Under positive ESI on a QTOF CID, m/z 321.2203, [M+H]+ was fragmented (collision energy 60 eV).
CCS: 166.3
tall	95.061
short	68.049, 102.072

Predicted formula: C16H25FN6. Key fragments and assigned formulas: 95.061 C5H7N2+. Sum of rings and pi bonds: 7. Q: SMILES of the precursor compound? C(Cn1cccn1)N(C)CC1CC(F)CN1Cc1ccnn1C.
